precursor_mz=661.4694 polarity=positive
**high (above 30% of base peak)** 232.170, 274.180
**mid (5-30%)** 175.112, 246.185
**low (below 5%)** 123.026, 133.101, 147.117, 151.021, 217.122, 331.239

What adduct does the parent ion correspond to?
[2M+H]+
Theoretical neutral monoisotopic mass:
330.2307
Assigned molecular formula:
C20H30N2O2
Which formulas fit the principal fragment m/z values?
274.180 C17H24NO2+; 232.170 C15H22NO+; 175.112 C12H15O+
Structure, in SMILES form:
O=C(CC12CC3CC(C1)CC(CC(=O)NC1CC1)(C3)C2)NC1CC1
Which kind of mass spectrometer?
Bruker timsTOF Pro 2
Energy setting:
60 eV
CCS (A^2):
260.0
